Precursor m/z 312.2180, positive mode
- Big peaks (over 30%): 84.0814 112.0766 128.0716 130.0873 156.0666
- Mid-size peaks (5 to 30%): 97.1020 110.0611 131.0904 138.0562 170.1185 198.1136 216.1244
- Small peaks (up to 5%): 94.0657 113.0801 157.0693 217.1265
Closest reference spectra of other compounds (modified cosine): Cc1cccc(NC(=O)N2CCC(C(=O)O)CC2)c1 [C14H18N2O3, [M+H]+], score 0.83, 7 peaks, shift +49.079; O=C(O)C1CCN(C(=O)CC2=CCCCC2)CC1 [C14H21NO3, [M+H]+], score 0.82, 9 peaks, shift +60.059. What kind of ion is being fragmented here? [M+H]+. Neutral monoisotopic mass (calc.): 311.2097. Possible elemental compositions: C18H25N5 (-0.9 ppm), C17H29NO4 (+3.4 ppm), C13H31FN3O2P (-9.9 ppm); 13 CHNOPSFCl formulas within 10 ppm. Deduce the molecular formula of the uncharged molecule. C17H29NO4. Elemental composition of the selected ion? C17H30NO4+. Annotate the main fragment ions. 216.1244 C10H18NO4+, 170.1185 C9H16NO2+, 156.0666 C7H10NO3+, 130.0873 C6H12NO2+, 128.0716 C6H10NO2+, 112.0766 C6H10NO+, 110.0611 C6H8NO+, 84.0814 C5H10N+. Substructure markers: 84.0814 = tetrahydropyridinium (piperidine type). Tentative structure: CCC(OC1CCCC(C)C1)C(=O)N1CCC(C(=O)O)CC1. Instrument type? Bruker timsTOF Pro 2. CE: 40 eV. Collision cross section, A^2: 179.3.
